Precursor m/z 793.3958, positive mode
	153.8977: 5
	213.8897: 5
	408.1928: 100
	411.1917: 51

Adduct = [2M+Na]+
Formula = C18H31N3O4S
Precursor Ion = C36H62N6NaO8S2+
Fragments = 408.1928 C18H31N3NaO4S+
Instrument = Bruker timsTOF Pro 2
Collision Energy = 60 eV
Ccs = 263.7
